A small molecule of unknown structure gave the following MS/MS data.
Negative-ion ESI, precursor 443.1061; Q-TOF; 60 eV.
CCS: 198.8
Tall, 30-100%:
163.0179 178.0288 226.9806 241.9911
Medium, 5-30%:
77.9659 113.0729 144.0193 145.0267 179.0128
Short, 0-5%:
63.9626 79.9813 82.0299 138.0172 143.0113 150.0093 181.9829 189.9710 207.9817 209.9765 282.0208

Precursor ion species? [M-H]-
What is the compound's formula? C20H20F4N2O3S
Suggested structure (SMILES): O=C1CC(CNS(=O)(=O)c2ccc(F)c(C(F)(F)F)c2)CN1CCc1ccccc1
